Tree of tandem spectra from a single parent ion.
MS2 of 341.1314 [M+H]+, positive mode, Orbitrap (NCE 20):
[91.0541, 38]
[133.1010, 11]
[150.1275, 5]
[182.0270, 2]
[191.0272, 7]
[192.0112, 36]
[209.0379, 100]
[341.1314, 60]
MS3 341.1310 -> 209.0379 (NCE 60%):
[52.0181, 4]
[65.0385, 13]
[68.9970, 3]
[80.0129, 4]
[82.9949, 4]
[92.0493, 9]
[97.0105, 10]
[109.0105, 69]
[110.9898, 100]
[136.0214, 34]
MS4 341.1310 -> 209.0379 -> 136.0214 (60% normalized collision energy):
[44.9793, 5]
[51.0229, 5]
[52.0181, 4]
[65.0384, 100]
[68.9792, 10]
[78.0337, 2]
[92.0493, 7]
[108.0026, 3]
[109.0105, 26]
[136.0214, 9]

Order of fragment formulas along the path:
C19H21N2O2S+ -(C10H12)-> C9H9N2O2S+ -(C2H3NO2)-> C7H6NS+
1. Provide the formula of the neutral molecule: C19H20N2O2S
2. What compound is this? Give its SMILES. CC(CCc1ccccc1)NC(=O)Cc1cc(-c2cccs2)on1
